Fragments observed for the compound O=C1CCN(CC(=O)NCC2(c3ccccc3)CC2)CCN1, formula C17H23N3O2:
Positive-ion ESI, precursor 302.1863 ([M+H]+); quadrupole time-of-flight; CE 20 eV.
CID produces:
major:
98.061 [C5H8NO+], 127.087 [C6H11N2O+], 260.176 [C15H22N3O+], 284.176 [C17H22N3O+], 302.187 [C17H24N3O2+]
moderate:
85.076 [C4H9N2+], 131.086 [C10H11+], 148.112 [C10H14N+], 155.082 [C7H11N2O2+], 160.112 [C11H14N+], 205.133 [C12H17N2O+]
